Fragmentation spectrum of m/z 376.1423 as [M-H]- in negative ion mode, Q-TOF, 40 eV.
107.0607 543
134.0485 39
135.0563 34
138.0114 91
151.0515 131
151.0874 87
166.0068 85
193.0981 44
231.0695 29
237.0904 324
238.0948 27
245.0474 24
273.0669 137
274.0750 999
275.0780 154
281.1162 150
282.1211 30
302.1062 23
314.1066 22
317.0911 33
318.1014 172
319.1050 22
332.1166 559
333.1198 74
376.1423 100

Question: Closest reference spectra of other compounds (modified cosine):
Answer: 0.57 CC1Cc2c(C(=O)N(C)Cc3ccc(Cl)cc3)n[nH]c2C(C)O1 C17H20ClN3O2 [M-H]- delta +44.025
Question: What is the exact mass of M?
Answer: 377.1506
Question: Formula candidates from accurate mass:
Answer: C19H24ClN3O3 (-2.8 ppm), C20H27NO2S2 (+3.3 ppm), C14H30Cl2FN3OS (+6.7 ppm), C19H24ClF4N (-10.0 ppm); 94 CHNOPSFCl formulas within 10 ppm
Question: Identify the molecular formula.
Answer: C19H24ClN3O3
Question: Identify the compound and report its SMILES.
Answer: CC1Cc2c(C(=O)N(CCCO)Cc3cccc(Cl)c3)n[nH]c2C(C)O1
